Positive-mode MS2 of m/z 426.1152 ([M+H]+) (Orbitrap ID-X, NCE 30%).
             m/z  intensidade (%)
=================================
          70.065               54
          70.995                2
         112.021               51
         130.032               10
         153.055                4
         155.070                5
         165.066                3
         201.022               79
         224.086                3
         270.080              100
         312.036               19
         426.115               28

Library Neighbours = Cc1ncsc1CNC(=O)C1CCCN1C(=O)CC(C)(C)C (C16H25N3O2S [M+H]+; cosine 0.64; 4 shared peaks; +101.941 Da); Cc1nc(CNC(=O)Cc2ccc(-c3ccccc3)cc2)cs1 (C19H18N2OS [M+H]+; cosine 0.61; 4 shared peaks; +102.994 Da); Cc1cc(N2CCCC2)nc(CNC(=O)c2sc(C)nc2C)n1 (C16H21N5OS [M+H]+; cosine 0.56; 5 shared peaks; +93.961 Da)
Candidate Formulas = C18H23N3O5S2 (0.0 ppm), C13H21ClF5N5OS (+0.9 ppm), C16H15ClF3N9 (-2.8 ppm), C23H21Cl2N3O (+4.1 ppm), C17H26F2NO3PS2 (+4.6 ppm); 109 CHNOPSFCl formulas within 5 ppm
Formula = C18H23N3O5S2
Smiles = COc1ccc(S(=O)(=O)N2CCCC2C(=O)NCc2csc(C)n2)cc1OC
Name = 1-[(3,4-DIMETHOXYPHENYL)SULFONYL]-N-[(2-METHYL-1,3-THIAZOL-4-YL)METHYL]PROLINAMIDE
